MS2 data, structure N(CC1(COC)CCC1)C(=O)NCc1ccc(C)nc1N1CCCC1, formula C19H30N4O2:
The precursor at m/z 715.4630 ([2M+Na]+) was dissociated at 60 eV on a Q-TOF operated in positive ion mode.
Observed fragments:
<mz_values>152.1048 175.1237 214.1313 369.2272</mz_values>
<intensity_values>94 371 999 521</intensity_values>
CCS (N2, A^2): 271.1
